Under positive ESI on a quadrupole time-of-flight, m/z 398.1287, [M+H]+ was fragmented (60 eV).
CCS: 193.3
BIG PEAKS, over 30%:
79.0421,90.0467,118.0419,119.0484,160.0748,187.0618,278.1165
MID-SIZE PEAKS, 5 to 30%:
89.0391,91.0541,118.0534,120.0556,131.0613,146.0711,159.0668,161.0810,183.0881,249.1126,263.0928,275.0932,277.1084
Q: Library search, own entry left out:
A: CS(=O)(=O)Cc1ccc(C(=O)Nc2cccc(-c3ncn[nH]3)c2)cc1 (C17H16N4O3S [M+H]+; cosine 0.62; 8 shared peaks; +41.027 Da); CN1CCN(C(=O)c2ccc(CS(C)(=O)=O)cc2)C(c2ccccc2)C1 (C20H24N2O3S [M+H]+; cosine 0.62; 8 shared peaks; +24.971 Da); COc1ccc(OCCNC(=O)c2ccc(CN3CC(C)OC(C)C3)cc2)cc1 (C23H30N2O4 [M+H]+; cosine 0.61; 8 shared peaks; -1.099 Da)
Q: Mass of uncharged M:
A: 397.1209
Q: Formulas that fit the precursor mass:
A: C19H19N5O3S (+1.4 ppm), C13H26F3NO5S2 (+2.5 ppm), C12H13F6N9 (+4.1 ppm), C18H23NO7S (+4.8 ppm), C10H20ClF4N7O3 (-9.6 ppm); 151 CHNOPSFCl formulas within 10 ppm
Q: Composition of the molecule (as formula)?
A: C19H19N5O3S
Q: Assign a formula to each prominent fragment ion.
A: 187.0618 C9H7N4O+; 90.0467 C7H6+; 79.0421 C5H5N+
Q: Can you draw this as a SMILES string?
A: Cc1ccc(S(=O)(=O)NC2CC2)cc1C(=O)Nc1ccn(-c2ccncc2)n1
